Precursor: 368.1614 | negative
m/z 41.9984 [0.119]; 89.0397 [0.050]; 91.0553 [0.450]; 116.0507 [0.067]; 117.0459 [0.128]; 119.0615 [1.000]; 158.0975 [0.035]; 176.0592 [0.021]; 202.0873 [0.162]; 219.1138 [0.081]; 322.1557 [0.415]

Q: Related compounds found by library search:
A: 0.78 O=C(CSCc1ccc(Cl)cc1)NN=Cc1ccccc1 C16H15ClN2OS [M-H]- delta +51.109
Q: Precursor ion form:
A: [M+HCOO]-
Q: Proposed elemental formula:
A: C19H21N3O2
Q: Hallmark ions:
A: 41.9984 = cyanate
Q: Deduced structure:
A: CC(C)C(NC(=O)c1ccccc1)C(=O)NN=Cc1ccccc1
Q: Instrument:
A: Orbitrap ID-X, MSn scans merged into one pseudo-MS2
Q: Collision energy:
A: merged NCE 15/20/40/60
